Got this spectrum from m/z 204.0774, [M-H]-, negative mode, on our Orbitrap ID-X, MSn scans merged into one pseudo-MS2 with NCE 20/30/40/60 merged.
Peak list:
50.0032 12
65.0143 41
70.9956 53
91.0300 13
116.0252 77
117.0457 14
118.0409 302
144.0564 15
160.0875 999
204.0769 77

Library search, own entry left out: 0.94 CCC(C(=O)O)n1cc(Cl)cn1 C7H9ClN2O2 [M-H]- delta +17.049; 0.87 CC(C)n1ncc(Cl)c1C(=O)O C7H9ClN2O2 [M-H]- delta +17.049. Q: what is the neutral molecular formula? C10H11N3O2. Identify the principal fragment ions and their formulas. 160.0875 C9H10N3-, 118.0409 C6H4N3-, 116.0252 C6H2N3-. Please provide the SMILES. C(=O)(O)c1cnc2c(cnn2C(C)C)c1.
